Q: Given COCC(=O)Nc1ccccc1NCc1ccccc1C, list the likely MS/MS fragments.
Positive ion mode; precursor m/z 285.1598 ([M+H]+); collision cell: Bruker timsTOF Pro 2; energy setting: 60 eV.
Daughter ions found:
77.0388[65] C6H5+, 79.0545[44] C6H7+, 103.0548[33] C8H7+, 105.0707[100] C8H9+, 165.0705[2] C13H9+, 219.0917[3] C15H11N2+
Ion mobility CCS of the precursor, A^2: 164.8
